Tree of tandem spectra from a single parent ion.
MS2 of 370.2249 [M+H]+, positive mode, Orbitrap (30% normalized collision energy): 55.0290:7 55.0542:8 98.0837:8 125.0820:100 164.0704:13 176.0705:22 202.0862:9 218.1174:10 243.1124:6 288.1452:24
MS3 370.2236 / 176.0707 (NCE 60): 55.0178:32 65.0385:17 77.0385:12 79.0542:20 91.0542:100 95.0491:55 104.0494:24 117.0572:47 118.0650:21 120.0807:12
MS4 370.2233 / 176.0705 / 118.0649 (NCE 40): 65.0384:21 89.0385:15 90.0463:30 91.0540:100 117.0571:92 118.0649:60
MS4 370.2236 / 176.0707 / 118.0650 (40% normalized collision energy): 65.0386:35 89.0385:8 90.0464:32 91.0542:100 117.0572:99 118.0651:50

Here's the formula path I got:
C20H28N5O2+, minus C10H18N4 gives C10H10NO2+, minus C2H2O2 gives C8H8N+
C20H28N5O2+, minus C10H18N4 gives C10H10NO2+, minus C2H2O2 gives C8H8N+
{"formula": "C20H27N5O2", "class": "Organoheterocyclic compounds > Quinolines and derivatives > Quinolones and derivatives", "smiles": "O=C1CCc2cc(OCCCCc3nnnn3C3CCCCC3)ccc2N1", "name": "cilostazol"}
